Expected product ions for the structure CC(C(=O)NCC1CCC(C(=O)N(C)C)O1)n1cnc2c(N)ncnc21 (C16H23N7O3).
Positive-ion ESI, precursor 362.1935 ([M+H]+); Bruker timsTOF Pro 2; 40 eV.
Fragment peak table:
162.0780[100]
156.1028[24]
289.1416[22]
190.0731[15]
136.0629[12]
138.0922[9]
362.1940[7]
72.0457[3]
207.0995[3]
110.0970[3]
102.0562[3]
145.0516[2]
128.1075[2]
CCS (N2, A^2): 186.8
